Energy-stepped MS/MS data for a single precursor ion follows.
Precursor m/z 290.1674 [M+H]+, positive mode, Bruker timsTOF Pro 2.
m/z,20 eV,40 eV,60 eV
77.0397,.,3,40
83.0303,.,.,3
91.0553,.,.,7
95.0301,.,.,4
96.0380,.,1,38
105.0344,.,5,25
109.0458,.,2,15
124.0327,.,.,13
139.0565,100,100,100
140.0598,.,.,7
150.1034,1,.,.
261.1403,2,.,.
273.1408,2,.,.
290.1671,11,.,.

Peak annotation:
139.0565 C8H8FO+; 109.0458 C7H6F+; 105.0344 C7H5O+; 96.0380 C6H5F+
What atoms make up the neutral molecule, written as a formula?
C16H20FN3O
Putative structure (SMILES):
COc1ccc(CN2CCCC2c2cnn(C)c2)cc1F
